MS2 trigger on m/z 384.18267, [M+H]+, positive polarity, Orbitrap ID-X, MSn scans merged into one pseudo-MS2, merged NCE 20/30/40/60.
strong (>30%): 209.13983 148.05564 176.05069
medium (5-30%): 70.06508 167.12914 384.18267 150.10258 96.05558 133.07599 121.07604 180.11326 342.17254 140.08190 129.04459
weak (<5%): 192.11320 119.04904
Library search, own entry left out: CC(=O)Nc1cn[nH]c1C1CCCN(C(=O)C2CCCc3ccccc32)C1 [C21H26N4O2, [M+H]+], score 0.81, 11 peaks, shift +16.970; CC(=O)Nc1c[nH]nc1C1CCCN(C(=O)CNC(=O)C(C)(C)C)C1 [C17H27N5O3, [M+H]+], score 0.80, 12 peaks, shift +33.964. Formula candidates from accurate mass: C16H27F2NO7 (-0.4 ppm), C17H26ClF4N3 (+0.7 ppm), C20H22FN5O2 (-0.9 ppm), C21H26N3O2P (-2.3 ppm), C15H25F4N5S (-3.4 ppm); 32 CHNOPSFCl formulas within 5 ppm. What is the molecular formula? C20H22FN5O2. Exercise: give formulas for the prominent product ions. 209.13983 C10H17N4O+; 176.05069 C10H7FNO+; 167.12914 C8H15N4+; 150.10258 C8H12N3+; 148.05564 C9H7FN+; 133.07599 C8H9N2+; 96.05558 C4H6N3+; 70.06508 C4H8N+. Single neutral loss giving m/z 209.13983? C10H6FNO. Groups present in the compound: amide; benzene ring; indole; piperidine; pyrazole; aryl fluoride. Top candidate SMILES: CC(=O)Nc1cn[nH]c1C1CCCN(C(=O)Cc2c[nH]c3cc(F)ccc23)C1.
